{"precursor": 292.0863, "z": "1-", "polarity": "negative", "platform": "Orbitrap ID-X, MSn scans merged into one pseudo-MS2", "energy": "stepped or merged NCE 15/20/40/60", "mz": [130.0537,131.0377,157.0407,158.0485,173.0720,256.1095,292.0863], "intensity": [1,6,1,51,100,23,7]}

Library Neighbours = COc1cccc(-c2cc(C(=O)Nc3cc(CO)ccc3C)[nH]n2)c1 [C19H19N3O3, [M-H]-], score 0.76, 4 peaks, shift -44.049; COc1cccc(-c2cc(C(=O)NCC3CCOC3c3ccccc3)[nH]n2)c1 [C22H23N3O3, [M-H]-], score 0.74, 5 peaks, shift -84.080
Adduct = [M+Cl]-
Formula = C14H15N3O2
Smiles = Cn1c(=O)ccc2ccc(NC(=O)NC3CC3)cc21
